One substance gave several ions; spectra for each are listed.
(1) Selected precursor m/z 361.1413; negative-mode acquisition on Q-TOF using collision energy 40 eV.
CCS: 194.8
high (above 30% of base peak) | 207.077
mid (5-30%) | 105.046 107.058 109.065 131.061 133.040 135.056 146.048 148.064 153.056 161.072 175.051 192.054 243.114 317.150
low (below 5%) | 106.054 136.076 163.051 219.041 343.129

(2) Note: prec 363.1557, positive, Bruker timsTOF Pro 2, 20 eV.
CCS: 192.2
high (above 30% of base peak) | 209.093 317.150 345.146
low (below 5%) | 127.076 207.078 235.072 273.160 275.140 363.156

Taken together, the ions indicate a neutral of 362.1486 from 361.1413 as [M-H]-; 362.1484 from 363.1557 as [M+H]+.
Formula	C18H22N2O6
Fragments	from the [M+H]+ precursor, 345.146 C18H21N2O5+, 317.150 C17H21N2O4+, 273.160 C16H21N2O2+, 235.072 C11H11N2O4+, 209.093 C10H13N2O3+
Smiles	COc1cc(NC(=O)CC2(C(=O)O)CCCC2)ccc1N1CCOC1=O
Name	1-({[3-methoxy-4-(2-oxo-1,3-oxazolidin-3-yl)phenyl]carbamoyl}methyl)cyclopentane-1-carboxylic acid
